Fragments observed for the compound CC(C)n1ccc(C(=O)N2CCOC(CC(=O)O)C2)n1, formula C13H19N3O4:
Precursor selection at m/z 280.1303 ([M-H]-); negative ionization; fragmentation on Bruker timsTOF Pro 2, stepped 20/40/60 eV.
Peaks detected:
[
(67.0300,4) C3H3N2-
(93.0458,4) C5H5N2-
(109.0774,37) C6H9N2-
(153.0669,100)
(196.1092,8) C9H14N3O2-
(206.1299,2) C11H16N3O-
(280.1307,44) C13H18N3O4-
]
